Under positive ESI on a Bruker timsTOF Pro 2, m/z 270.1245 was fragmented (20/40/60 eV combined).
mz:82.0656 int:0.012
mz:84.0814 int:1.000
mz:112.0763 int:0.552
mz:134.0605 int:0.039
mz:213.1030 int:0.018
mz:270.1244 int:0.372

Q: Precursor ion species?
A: [M+H]+
Q: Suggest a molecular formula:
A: C15H15N3O2
Q: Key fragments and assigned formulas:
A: 84.0814 C5H10N+
Q: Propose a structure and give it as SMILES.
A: C1CNCC(c2nc(-c3cc4ccccc4o3)no2)C1
